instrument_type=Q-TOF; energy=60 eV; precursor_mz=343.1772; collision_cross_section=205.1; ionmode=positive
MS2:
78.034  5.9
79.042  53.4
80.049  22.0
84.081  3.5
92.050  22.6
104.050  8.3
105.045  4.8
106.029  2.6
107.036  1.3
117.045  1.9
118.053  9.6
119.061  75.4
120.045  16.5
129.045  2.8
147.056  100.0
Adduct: [M+H]+
Neutral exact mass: 342.1692
Chemical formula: C18H22N4O3
What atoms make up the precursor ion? C18H23N4O3+
Assign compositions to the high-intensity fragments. 147.056 C8H7N2O+; 119.061 C7H7N2+; 118.053 C7H6N2+; 105.045 C6H5N2+; 92.050 C6H6N+; 80.049 C5H6N+; 79.042 C5H5N+; 78.034 C5H4N+
Class-specific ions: 84.081 = tetrahydropyridinium (piperidine type)
Molecular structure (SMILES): CC(C)C(=O)N1CCC(NC(=O)c2cc(-c3ccncc3)on2)CC1
Compound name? N-[1-(2-methylpropanoyl)piperidin-4-yl]-5-(pyridin-4-yl)-1,2-oxazole-3-carboxamide
